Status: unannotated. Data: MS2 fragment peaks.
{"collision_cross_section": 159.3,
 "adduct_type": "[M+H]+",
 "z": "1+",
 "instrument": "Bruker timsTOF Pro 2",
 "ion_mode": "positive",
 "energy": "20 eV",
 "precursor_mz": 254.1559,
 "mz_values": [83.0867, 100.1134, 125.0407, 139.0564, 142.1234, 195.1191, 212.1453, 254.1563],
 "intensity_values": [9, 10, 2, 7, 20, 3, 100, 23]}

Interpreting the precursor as [M+H]+ gives M = 254.1559 - 1.0073, i.e. 253.1486 Da.
10 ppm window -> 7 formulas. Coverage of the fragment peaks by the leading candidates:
C11H21F2NO3 -1.3 ppm, 13%
C14H20FNO2 +3.2 ppm, 87%
C17H19NO +7.7 ppm, 79%
C7H17F2N7O +9.3 ppm, 73%
The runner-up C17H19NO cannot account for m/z 139.0564, which C14H20FNO2 explains as C8H8FO+.
The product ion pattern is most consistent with C14H20FNO2 (mass error +3.2 ppm, RDBE 5).
Fragments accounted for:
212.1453 C12H19FNO+, loss of ketene (C2H2O)
142.1234 C8H16NO+, loss of C6H5FO
139.0564 C8H8FO+, loss of C6H13NO
100.1134 C6H14N+, loss of C8H7FO2
83.0867 C6H11+, loss of C8H10FNO2
Fragmentation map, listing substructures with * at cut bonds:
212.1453 *NC(COc1ccccc1F)C(C)(C)C
142.1234 *CC(NC(C)=O)C(C)(C)C
139.0564 *C(*)COc1ccccc1F
100.1134 *CC(N*)C(C)(C)C
The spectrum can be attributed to N-[1-(2-fluorophenoxy)-3,3-dimethylbutan-2-yl]acetamide, C14H20FNO2, CC(=O)NC(COc1ccccc1F)C(C)(C)C.
